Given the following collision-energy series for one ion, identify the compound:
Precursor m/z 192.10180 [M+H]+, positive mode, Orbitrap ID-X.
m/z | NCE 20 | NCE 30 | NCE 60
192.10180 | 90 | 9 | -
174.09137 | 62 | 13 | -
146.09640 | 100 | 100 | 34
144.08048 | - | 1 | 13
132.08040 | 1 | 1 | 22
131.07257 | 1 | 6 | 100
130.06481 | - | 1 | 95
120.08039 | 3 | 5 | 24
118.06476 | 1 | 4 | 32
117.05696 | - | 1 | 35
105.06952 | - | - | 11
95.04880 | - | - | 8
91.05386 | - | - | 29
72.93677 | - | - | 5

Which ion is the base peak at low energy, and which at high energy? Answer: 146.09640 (C10H12N+) and 131.07257 (C9H9N+), respectively.
{"fragments": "174.09137 C11H12NO+; 146.09640 C10H12N+; 144.08048 C10H10N+; 132.08040 C9H10N+; 131.07257 C9H9N+; 130.06481 C9H8N+; 120.08039 C8H10N+; 118.06476 C8H8N+", "formula": "C11H13NO2", "smiles": "CN1CC(C(=O)O)Cc2ccccc21"}
